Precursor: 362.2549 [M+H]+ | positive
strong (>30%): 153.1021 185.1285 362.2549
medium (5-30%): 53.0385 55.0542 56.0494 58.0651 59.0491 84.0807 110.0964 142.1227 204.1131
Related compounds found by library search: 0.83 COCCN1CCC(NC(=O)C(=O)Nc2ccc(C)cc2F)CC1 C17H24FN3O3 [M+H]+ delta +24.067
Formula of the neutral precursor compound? C19H31N5O2
Informative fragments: 84.0807 = tetrahydropyridinium (piperidine type)
SMILES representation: COCCN1CCC(NC(=O)N2CCc3cnc(C(C)C)nc3C2)CC1
MS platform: Orbitrap ID-X, MSn scans merged into one pseudo-MS2
Energy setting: stepped or merged NCE 20/30/40/60
